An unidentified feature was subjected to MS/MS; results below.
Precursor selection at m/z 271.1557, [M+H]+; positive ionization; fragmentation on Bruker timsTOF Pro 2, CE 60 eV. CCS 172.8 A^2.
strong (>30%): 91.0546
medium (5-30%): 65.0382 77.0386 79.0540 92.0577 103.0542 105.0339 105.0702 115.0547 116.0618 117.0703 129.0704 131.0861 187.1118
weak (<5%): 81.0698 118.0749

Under [M+H]+, neutral M equals 271.1557 - 1.0073 = 270.1484 Da.
Tolerance 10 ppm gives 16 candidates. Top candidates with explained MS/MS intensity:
C15H18N4O +1.3 ppm, 90%
C12H19FN4O2 -2.9 ppm, 82%
C15H26S2 +3.1 ppm, 54%
C13H23N2O2P -4.8 ppm, 72%
C8H15FN10 +7.1 ppm, 86%
The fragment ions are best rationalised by C15H18N4O (delta +1.3 ppm, RDBE 9).
Observed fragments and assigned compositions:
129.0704 C10H9+, loss of C5H10N4O
117.0703 C9H9+, loss of C6H10N4O
115.0547 C9H7+, loss of C6H12N4O
91.0546 C7H7+, loss of C8H12N4O; benzyl/tropylium
77.0386 C6H5+, loss of C9H14N4O; phenyl
Spectrum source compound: O=C(Nc1nnc[nH]1)c1ccc(C2CCCCC2)cc1, C15H18N4O.
